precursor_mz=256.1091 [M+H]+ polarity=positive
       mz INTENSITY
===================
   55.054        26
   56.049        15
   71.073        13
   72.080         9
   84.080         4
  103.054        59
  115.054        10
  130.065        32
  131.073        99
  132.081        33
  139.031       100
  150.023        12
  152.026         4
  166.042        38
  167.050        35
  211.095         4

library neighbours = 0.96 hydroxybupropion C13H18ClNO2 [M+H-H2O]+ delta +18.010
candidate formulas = C12H18NO3P (-2.4 ppm), C6H15ClFN7O (+3.0 ppm), C13H18ClNO2 (-3.1 ppm), C14H13N3O2 (+4.1 ppm), C8H15F2N3O4 (-4.9 ppm); 9 CHNOPSFCl formulas within 5 ppm
formula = C13H18ClNO2
precursor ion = C13H19ClNO2+
fragments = 166.042 C9H9ClN+; 139.031 C8H8Cl+; 132.081 C9H10N+; 131.073 C9H9N+; 130.065 C9H8N+; 103.054 C8H7+; 56.049 C3H6N+; 55.054 C4H7+
class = Organoheterocyclic compounds > Oxazinanes
groups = alcohol, secondary amine, benzene ring, morpholine, aryl chloride
name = Radafaxine
smiles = CC1NC(C)(C)COC1(O)c1cccc(Cl)c1
instrument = Orbitrap ID-X
collision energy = NCE 60
